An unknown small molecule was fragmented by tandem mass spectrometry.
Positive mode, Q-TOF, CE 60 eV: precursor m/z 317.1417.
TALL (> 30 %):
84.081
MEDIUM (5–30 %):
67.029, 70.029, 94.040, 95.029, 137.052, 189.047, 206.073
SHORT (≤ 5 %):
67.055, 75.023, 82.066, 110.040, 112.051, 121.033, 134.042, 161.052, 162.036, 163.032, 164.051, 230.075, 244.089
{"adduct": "[M+H]+", "formula": "C16H17FN4O2", "groups": "lactam; aniline nitrogen; benzene ring; pyrimidine; aryl fluoride", "smiles": "Fc1ccc(Oc2ccnc(NC3CCCCNC3=O)n2)cc1"}
